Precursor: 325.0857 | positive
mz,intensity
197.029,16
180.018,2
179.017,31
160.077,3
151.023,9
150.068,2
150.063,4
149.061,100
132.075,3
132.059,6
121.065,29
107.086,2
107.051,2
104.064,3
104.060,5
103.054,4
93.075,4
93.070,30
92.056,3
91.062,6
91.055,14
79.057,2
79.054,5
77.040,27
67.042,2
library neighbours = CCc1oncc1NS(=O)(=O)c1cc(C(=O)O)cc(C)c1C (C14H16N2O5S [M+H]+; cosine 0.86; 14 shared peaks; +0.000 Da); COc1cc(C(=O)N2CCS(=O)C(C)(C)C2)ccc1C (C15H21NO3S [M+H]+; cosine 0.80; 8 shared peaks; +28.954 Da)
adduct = [M+H]+
neutral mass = 324.0780
formula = C14H16N2O5S
rdbe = 8
smiles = CCc1oncc1NS(=O)(=O)c1cc(C)c(C)c(C(=O)O)c1
instrument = Bruker timsTOF Pro 2
collision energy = 40 eV
ccs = 173.5
